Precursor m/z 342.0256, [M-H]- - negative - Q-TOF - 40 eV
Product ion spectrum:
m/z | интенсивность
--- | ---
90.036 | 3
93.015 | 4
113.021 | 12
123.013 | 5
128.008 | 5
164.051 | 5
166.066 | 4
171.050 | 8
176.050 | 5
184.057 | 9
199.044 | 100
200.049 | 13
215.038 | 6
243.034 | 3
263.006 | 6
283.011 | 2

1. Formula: C14H11F2NO5S
2. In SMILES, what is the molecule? COc1cc(F)cc(F)c1S(=O)(=O)Nc1cccc(C(=O)O)c1
3. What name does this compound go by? 3-(2,4-difluoro-6-methoxybenzenesulfonamido)benzoic acid
